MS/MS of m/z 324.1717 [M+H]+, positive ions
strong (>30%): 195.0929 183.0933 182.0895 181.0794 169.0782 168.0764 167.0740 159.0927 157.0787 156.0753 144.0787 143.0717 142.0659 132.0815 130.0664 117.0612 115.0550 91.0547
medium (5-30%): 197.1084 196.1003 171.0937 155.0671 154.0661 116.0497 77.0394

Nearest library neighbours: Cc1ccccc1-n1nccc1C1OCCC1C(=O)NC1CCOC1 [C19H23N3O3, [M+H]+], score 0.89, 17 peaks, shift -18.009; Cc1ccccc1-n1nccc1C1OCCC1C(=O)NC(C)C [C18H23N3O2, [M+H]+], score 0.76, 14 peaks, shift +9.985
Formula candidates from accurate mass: C13H27Cl2N5 (+0.2 ppm), C19H21N3O2 (+3.2 ppm), C11H25N5O4S (+5.3 ppm), C16H25N3O2S (-7.2 ppm); 27 CHNOPSFCl formulas within 10 ppm
What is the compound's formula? C19H21N3O2
Precursor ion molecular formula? C19H22N3O2+
Main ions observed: 183.0933 C12H11N2+, 169.0782 C11H9N2+, 159.0927 C10H11N2+, 130.0664 C9H8N+, 91.0547 C7H7+
Predicted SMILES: CC#CCNC(=O)C1CCOC1c1ccnn1-c1ccccc1C
Which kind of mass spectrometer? Bruker timsTOF Pro 2
Which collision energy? 60 eV
Collision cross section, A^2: 180.8
